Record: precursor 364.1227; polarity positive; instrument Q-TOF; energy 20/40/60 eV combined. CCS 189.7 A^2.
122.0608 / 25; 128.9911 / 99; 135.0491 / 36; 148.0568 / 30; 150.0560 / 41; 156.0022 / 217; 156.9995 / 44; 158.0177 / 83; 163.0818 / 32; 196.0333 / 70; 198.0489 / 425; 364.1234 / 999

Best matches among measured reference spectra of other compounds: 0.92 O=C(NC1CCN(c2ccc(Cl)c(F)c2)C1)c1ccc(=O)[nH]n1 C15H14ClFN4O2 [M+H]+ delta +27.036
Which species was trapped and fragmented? [M+H]+
Candidate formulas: C18H19ClFN3O2 (+1.2 ppm), C18H21NO5S (+3.8 ppm), C12H21ClF3N3O4 (-5.1 ppm); 97 CHNOPSFCl formulas within 10 ppm
Formula: C18H19ClFN3O2
Which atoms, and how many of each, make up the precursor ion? C18H20ClFN3O2+
Identified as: N-[1-(3-chloro-4-fluorophenyl)pyrrolidin-3-yl]-4,5,6,7-tetrahydro-2,1-benzoxazole-3-carboxamide
Which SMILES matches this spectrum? O=C(NC1CCN(c2ccc(F)c(Cl)c2)C1)c1onc2c1CCCC2
